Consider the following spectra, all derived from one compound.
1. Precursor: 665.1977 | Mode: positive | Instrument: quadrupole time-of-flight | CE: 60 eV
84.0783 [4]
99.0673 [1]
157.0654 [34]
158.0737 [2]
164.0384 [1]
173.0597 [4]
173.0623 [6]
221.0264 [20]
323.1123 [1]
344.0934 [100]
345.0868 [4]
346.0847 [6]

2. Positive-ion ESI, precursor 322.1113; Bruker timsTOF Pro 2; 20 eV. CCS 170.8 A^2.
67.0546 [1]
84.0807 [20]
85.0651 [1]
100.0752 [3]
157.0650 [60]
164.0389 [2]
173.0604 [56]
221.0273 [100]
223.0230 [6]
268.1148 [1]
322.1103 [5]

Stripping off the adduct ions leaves 321.1042 from 665.1977 as [2M+Na]+; 321.1040 from 322.1113 as [M+H]+.
Q: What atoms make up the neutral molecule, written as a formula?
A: C16H19NO4S
Q: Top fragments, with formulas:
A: from the [M+H]+ precursor, 221.0273 C11H9O3S+, 157.0650 C11H9O+, 84.0807 C5H10N+
Q: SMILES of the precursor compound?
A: COc1ccc(S(=O)(=O)NCC2CCCO2)c2ccccc12
